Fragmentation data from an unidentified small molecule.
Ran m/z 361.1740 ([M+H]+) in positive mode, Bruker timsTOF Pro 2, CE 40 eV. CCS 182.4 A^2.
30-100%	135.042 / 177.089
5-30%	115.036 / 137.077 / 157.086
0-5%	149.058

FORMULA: C17H23F3N2O3
SMILES: CC(C)N1C(=O)CC(NC(=O)C2C3CCC(CC3)C2C(F)(F)F)C1=O
